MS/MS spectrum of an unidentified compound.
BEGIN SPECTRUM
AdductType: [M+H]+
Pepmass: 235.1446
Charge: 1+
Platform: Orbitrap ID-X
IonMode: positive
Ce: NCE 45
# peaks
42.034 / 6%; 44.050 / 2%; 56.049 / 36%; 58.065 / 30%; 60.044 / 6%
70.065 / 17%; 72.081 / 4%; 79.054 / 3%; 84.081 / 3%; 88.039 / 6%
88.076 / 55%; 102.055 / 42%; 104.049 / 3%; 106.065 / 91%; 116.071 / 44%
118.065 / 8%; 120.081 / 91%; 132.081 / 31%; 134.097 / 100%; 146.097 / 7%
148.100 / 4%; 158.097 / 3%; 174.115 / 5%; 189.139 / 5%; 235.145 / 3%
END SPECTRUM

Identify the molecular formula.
C13H18N2O2
Resolved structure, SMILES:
O=C(O)CN1CCCN(c2ccccc2)CC1
